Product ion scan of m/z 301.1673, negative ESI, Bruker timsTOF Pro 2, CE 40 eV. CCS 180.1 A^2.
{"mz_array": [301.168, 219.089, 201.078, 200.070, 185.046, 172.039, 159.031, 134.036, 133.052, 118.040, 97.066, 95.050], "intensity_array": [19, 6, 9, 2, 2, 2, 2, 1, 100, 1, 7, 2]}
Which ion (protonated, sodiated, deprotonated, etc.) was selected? [M-H]-. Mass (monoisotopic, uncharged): 302.1743. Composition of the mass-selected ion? C16H21N4O2-. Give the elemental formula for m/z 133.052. C6H5N4-. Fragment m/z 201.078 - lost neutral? C6H12O. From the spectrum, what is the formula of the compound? C16H22N4O2. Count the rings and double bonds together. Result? 8. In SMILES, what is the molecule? CCC(OC1CCCCC1)C(=O)Nc1ccc2nncn2c1. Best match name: 2-(cyclohexyloxy)-N-{[1,2,4]triazolo[4,3-a]pyridin-6-yl}butanamide.
